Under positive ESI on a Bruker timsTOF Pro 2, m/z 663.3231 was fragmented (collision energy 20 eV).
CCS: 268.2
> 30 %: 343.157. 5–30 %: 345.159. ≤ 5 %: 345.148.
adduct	[2M+Na]+
formula	C16H24N4OS
